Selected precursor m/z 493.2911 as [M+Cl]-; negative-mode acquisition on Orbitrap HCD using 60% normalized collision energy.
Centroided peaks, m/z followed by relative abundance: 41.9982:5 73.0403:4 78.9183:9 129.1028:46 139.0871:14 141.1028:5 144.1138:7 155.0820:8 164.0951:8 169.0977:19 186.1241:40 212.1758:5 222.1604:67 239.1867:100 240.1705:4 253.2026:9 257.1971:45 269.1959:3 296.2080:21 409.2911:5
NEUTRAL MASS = 458.3217
PRECURSOR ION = C21H42ClN6O5-
FRAGMENTS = 239.1867 C12H23N4O-; 222.1604 C12H20N3O-; 129.1028 C6H13N2O-
DIAGNOSTIC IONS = 41.9982 = cyanate
FORMULA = C21H42N6O5
RDBE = 4
GROUPS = amide, alcohol, primary amine
SMILES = CC(C)CC(N)C(=O)NC(CO)C(=O)NC(CCCCN)C(=O)NC(CC(C)C)C(N)=O
